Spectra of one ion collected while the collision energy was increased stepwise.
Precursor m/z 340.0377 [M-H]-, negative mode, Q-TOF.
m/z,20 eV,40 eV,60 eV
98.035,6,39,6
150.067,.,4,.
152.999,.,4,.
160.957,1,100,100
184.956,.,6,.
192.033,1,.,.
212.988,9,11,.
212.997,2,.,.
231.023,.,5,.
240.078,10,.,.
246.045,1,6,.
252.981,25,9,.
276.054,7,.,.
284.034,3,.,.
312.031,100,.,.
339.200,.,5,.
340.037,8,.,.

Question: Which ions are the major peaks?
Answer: 212.988 C10H7Cl2O-, 160.957 C6H3Cl2O-
Question: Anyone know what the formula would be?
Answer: C13H13Cl2N5O2
Question: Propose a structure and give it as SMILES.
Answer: O=C(Cn1cnnn1)NC1CCCOc2c1ccc(Cl)c2Cl
Question: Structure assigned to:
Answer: N-(8,9-dichloro-2,3,4,5-tetrahydro-1-benzoxepin-5-yl)-2-(1H-1,2,3,4-tetrazol-1-yl)acetamide
